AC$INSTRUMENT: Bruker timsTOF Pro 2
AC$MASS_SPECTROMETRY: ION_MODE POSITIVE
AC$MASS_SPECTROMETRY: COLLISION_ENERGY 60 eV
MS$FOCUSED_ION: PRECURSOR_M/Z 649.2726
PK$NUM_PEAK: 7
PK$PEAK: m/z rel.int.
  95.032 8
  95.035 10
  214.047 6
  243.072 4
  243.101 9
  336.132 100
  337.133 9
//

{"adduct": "[2M+Na]+", "neutral_mass": "313.1426", "formula": "C17H19N3O3", "rdbe": "10", "smiles": "O=C(CNC(=O)COc1ccccc1)NCCc1ccccn1"}
